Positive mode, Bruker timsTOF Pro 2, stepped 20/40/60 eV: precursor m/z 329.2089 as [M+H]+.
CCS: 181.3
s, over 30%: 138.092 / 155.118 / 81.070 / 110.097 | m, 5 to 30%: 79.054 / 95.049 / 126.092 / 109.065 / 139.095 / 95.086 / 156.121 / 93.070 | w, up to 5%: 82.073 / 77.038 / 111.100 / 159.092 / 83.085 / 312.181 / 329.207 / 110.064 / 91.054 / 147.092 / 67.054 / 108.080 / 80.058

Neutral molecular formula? C17H24N6O. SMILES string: Cc1cccc(C)c1-n1nnnc1CNC1CCCCC1C(N)=O.
